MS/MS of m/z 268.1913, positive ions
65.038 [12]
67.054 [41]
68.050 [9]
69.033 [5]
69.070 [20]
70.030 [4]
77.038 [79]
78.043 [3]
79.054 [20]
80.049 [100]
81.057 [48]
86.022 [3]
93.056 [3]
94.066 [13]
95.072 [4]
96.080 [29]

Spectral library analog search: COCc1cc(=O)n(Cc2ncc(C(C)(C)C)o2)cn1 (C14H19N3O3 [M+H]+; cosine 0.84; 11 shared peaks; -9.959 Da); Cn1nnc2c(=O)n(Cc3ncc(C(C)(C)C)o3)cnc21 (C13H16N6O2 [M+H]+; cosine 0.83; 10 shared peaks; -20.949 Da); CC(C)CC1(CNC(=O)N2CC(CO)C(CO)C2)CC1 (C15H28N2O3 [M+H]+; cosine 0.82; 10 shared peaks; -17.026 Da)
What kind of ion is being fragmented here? [M+H]+
MolecularFormula: C15H25NO3
Which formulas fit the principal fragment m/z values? 81.057 C5H7N+; 80.049 C5H6N+; 77.038 C6H5+
Structure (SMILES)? CCC(OC1CCCC1)C(=O)N1CC(O)(C2CC2)C1
Which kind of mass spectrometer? Bruker timsTOF Pro 2
Collision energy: 60 eV
Collision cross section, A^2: 165.1
